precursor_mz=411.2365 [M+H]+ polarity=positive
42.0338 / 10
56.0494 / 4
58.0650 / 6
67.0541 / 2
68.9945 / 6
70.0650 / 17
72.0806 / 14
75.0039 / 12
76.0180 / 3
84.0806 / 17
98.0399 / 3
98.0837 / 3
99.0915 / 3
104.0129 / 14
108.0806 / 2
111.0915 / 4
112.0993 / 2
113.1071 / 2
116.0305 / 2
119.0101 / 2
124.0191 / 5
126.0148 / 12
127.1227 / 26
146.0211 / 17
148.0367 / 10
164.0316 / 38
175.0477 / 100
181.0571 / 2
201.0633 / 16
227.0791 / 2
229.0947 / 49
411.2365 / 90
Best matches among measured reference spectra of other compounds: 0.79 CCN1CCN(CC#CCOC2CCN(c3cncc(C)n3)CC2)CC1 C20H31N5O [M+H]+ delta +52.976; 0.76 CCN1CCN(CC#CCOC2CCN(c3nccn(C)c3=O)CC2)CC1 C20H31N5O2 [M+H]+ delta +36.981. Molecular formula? C21H29F3N4O. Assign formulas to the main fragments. 229.0947 C11H12F3N2+, 201.0633 C9H8F3N2+, 175.0477 C7H6F3N2+, 146.0211 C6H3F3N+, 127.1227 C7H15N2+, 84.0806 C5H10N+, 72.0806 C4H10N+, 70.0650 C4H8N+. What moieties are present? tertiary amine, pyridine, piperidine, piperazine, trifluoromethyl, alkyne. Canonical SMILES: CCN1CCN(CC#CCOC2CCN(c3cc(C(F)(F)F)ccn3)CC2)CC1. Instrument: Orbitrap ID-X, MSn scans merged into one pseudo-MS2. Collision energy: merged NCE 20/40/45/60.
